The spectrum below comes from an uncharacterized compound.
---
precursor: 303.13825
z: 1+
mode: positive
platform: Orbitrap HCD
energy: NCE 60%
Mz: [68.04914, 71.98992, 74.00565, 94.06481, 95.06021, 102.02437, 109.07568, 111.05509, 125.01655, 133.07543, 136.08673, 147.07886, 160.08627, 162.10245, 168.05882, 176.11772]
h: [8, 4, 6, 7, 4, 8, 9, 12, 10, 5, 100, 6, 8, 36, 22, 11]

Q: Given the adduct [M+H]+, what is the neutral mass? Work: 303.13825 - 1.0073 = 302.1310 Da.
Note: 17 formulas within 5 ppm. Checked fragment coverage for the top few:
C13H20ClFN4O 0.0 ppm, 90%
C12H20FN4O2P +0.6 ppm, 93%
C14H18N6S -1.3 ppm, 95%
C11H16F2N6O2 +2.3 ppm, 80%
C16H19ClN4 +3.8 ppm, 76%
C14H18N6S was retained as the molecular formula: -1.3 ppm, RDBE 9, best fragment agreement.
How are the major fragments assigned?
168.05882 C7H10N3S+, loss of C7H9N3
162.10245 C9H12N3+, loss of C5H7N3S
160.08627 C9H10N3+, loss of C5H9N3S
136.08673 C7H10N3+, loss of C7H9N3S
125.01655 C5H5N2S+, loss of C9H14N4
Structural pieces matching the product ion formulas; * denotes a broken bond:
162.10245 *CCN(CC*)c1nccc(C)n1
160.08627 *CCN(CC*)c1nccc(C)n1
125.01655 *c1nnc(C2CC2)s1
Best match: Cc1ccnc(N2CCN(c3nnc(C4CC4)s3)CC2)n1 [C14H18N6S]
